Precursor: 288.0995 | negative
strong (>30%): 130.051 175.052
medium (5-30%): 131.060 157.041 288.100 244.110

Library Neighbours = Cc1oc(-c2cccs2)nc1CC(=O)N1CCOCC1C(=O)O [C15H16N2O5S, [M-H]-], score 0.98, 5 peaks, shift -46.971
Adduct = [M-H]-
Candidate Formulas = C14H15N3O4 (+1.8 ppm), C17H14F3N (-3.7 ppm), C15H16FN3S (+6.5 ppm), C9H21FNO6P (-7.9 ppm), C8H20ClN3O6 (+9.4 ppm); 33 CHNOPSFCl formulas within 10 ppm
Formula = C14H15N3O4
Fragments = 244.110 C13H14N3O2-, 157.041 C9H5N2O-, 131.060 C8H7N2-, 130.051 C5H8NO3-
Neutral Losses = CO2 (carbon dioxide) to 244.110
Smiles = O=C(O)C1COCCN1C(=O)Cc1cnn2ccccc12
Name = 4-(2-{pyrazolo[1,5-a]pyridin-3-yl}acetyl)morpholine-3-carboxylic acid
Instrument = Bruker timsTOF Pro 2
Collision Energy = 20 eV
Ccs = 168.3
